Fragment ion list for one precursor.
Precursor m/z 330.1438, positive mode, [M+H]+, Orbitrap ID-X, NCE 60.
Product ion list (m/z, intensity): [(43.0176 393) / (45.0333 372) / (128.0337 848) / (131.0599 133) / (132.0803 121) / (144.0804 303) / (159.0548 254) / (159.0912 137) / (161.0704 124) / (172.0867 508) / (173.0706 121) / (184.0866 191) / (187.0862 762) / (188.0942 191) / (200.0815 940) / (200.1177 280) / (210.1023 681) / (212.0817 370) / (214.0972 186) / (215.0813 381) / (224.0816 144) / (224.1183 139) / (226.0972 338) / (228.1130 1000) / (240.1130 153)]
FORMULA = C17H19N3O4
SMILES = COCC(=O)N1CCCc2ccc(NC(=O)c3cc(C)on3)cc21
